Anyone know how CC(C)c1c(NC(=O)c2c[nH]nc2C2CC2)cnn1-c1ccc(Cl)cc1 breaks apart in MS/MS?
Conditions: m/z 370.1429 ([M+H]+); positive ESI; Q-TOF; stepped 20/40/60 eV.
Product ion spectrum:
80.050 11
107.061 21 C6H7N2+
135.056 28 C7H7N2O+
138.011 3
194.049 3 C9H9ClN3+
219.069 6 C12H12ClN2+
236.096 2 C12H15ClN3+
328.096 4 C16H15ClN5O+
370.144 100 C19H21ClN5O+
